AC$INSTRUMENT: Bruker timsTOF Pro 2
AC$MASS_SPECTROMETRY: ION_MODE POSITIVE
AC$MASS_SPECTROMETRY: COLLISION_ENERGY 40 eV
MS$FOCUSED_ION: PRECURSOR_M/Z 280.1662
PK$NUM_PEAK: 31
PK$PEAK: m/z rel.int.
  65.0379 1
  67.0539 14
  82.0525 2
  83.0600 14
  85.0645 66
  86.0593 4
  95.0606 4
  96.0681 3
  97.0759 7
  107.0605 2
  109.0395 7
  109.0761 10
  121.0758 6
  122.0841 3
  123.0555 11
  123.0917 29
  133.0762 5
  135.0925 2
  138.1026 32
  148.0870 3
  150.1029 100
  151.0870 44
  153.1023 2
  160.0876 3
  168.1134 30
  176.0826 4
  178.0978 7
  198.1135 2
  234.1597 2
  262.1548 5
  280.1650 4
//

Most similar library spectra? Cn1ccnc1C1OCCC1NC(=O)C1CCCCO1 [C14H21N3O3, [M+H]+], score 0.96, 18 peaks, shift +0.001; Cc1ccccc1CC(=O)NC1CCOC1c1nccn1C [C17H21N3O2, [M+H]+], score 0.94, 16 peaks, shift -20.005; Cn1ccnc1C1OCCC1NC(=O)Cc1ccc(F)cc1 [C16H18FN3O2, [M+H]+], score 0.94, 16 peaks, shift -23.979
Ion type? [M+H]+
Possible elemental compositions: C11H22FN3O4 (-1.8 ppm), C14H21N3O3 (+2.3 ppm), C13H26ClNO3 (-4.3 ppm), C14H21F4N (-7.5 ppm), C14H24ClF2N (+8.6 ppm); 11 CHNOPSFCl formulas within 10 ppm
Formula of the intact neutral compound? C14H21N3O3
Substructures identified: amide, imidazole
Name: 5-methyl-N-[(2S,3S)-2-(1-methyl-1H-imidazol-2-yl)oxolan-3-yl]oxolane-2-carboxamide
Structure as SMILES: CC1CCC(C(=O)NC2CCOC2c2nccn2C)O1
